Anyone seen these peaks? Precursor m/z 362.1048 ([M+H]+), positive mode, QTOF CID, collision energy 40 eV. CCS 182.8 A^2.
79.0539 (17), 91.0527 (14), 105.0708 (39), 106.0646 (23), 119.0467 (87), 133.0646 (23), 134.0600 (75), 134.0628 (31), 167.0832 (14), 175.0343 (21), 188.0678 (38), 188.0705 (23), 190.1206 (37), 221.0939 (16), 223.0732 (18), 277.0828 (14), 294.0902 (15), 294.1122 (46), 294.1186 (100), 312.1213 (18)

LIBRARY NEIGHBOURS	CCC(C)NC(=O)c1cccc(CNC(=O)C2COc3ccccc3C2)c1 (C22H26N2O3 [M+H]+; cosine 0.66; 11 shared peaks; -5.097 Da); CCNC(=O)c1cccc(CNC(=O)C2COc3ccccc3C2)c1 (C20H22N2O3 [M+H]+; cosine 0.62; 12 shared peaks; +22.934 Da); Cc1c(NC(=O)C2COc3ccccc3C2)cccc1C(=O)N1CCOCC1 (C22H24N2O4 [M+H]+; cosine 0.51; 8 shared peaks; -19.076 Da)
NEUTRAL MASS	361.0984
FORMULA	C18H19NO5S
FRAGMENTS	134.0600 C8H8NO+; 119.0467 C8H7O+; 105.0708 C8H9+
DIAGNOSTIC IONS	91.0527 = benzyl/tropylium
SMILES	COc1cccc(CS(=O)(=O)N2CCC(C(=O)O)c3ccccc32)c1
